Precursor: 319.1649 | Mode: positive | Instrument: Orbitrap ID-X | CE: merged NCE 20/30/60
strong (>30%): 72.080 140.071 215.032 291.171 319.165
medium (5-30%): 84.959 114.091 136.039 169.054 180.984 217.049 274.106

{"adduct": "[M+H]+", "formula": "C17H22N2O4", "precursor_ion": "C17H23N2O4+", "fragments": "291.171 C16H23N2O3+, 140.071 C7H10NO2+, 72.080 C4H10N+", "smiles": "C(CC)Oc1ccccc1N1C(=O)CC(N2CCOCC2)C1=O"}
